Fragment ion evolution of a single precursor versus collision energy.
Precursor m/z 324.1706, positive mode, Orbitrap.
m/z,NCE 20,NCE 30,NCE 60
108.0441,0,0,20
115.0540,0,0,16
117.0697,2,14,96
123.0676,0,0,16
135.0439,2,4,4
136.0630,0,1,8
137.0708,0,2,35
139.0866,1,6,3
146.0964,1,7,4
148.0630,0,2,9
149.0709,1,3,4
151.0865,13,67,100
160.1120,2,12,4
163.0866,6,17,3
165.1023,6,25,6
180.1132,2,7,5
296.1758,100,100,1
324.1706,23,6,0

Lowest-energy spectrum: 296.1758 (C18H22N3O+) on top. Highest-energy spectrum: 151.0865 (C8H11N2O+) on top.
Adduct: [M+H]+
Fragments: 296.1758 C18H22N3O+, 165.1023 C9H13N2O+, 163.0866 C9H11N2O+, 160.1120 C11H14N+, 151.0865 C8H11N2O+, 137.0708 C7H9N2O+, 123.0676 C7H9NO+, 117.0697 C9H9+
Formula: C19H21N3O2
Smiles: COc1cc(N2CCN(C3Cc4ccccc4C3)CC2=O)ccn1
